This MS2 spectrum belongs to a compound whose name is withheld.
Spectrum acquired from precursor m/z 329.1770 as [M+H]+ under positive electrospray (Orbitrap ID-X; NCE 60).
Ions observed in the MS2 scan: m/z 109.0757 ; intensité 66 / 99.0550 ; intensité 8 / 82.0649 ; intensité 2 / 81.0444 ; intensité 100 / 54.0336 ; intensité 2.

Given [M+H]+, one obtains M = 329.1770 - 1.0073 = 328.1697 Da.
20 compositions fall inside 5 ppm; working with C18H21FN4O (-0.7 ppm; RDBE 10).
Here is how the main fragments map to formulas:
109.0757 C6H9N2+, loss of C12H13FN2O
81.0444 C4H5N2+, loss of C14H17FN2O
Bond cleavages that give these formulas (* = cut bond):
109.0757 *Cc1ccnn1CC
So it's CCn1nccc1CN1CCC(c2noc3cc(F)ccc23)CC1, which fits C18H21FN4O.
